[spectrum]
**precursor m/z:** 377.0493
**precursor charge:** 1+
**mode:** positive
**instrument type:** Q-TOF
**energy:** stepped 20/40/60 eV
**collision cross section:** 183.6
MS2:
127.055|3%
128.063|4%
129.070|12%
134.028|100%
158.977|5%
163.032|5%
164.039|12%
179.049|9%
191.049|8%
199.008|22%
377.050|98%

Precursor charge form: [M+H]+. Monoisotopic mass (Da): 376.0415. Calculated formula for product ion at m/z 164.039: C5H10NO3S+. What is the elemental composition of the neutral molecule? C15H18Cl2N2O3S. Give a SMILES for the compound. O=C(CN1CCCS1(=O)=O)N1CCCC1c1ccc(Cl)c(Cl)c1.
